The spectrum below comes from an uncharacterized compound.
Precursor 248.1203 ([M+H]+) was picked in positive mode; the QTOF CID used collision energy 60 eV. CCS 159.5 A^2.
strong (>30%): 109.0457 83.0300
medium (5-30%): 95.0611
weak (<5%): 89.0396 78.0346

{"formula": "C13H14FN3O", "groups": "amide, benzene ring, pyrazole, aryl fluoride", "smiles": "Cc1n[nH]c(C)c1NC(=O)Cc1ccccc1F"}
